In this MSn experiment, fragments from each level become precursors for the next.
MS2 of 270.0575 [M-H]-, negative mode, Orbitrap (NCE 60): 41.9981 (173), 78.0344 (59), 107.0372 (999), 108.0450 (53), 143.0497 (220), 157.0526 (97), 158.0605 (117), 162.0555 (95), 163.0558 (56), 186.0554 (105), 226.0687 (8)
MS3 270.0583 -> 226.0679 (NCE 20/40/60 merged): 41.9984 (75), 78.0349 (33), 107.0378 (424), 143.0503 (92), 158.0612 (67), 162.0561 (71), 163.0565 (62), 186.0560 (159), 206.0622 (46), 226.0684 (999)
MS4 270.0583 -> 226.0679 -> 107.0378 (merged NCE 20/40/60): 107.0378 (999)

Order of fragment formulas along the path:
C12H10F2NO4- -(CO2)-> C11H10F2NO2- -(C5H5F2O)-> C6H5NO-
1. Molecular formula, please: C12H11F2NO4
2. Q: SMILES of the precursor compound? O=C(O)c1cc(NC(=O)C2CC(F)(F)C2)ccc1O
3. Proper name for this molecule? 5-(3,3-difluorocyclobutaneamido)-2-hydroxybenzoic acid
